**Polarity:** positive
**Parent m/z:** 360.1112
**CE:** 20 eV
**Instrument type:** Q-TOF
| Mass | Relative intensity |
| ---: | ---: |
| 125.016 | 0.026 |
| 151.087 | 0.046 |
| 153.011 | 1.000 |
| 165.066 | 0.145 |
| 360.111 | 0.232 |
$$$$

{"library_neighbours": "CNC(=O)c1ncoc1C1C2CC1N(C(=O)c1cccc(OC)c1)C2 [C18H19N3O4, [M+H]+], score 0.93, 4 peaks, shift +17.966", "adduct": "[M+H]+", "neutral_mass": "359.1037", "formula": "C18H18ClN3O3", "groups": "amide, benzene ring, pyrrolidine, aryl chloride", "smiles": "CNC(=O)c1ncoc1C1C2CC1N(C(=O)c1cc(Cl)ccc1C)C2"}
